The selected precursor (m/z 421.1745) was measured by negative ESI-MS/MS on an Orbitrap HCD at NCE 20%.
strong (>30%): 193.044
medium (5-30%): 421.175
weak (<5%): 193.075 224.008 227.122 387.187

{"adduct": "[M-H]-", "neutral_mass": "422.1810", "precursor_ion": "C20H29N4O2S2-", "formula": "C20H30N4O2S2", "rdbe": "8", "groups": "amide; tertiary amine; thioether; piperidine; thiophene; pyrimidine", "smiles": "Cc1sc2nc(CSC(C)C(=O)NCCN3CCCC(C)C3)[nH]c(=O)c2c1C"}
